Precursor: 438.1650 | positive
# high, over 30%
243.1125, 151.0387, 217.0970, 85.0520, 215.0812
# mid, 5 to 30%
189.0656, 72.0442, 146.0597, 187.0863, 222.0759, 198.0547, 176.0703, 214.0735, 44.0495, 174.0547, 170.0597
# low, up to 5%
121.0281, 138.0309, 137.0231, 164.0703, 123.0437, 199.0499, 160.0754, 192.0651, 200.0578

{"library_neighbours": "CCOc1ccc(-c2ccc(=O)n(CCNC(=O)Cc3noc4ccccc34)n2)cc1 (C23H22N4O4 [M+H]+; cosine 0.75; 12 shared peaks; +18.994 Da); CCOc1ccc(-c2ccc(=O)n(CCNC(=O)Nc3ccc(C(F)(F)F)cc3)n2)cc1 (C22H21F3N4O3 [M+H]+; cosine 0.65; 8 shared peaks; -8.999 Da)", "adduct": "[M+H]+", "candidate_formulas": "C12H25F2N5O10 (+1.8 ppm), C15H24F5N3O6 (-1.8 ppm), C23H23N3O6 (-2.2 ppm); 101 CHNOPSFCl formulas within 5 ppm", "formula": "C23H23N3O6", "smiles": "CCOc1ccc(-c2ccc(=O)n(CCNC(=O)COc3ccc4c(c3)OCO4)n2)cc1", "instrument": "Orbitrap ID-X", "collision_energy": "NCE 60"}
